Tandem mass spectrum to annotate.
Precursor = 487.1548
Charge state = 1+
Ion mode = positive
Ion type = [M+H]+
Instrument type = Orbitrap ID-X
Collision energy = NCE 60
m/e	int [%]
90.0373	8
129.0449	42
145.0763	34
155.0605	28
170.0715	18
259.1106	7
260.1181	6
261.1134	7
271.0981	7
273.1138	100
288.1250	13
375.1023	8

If [M+H]+ is correct, the neutral compound is 487.1548 - 1.0073 = 486.1475 Da.
Elemental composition C25H22N6O3S (+0.2 ppm, RDBE 18), picked from 203 formulas within 5 ppm.
MS2 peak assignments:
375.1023 C19H15N6OS+, loss of C6H8O2
260.1181 C17H14N3+, loss of C8H9N3O3S
155.0605 C10H7N2+, loss of C15H16N4O3S
145.0763 C9H9N2+, loss of C16H14N4O3S
Give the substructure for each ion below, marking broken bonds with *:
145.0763 *c1cn(*)nc1-c1ccccc1
Confirmed: CCSc1nnc2c(n1)OC(c1cn(C(C)=O)nc1-c1ccccc1)N(C(C)=O)c1ccccc1-2 (C25H22N6O3S).
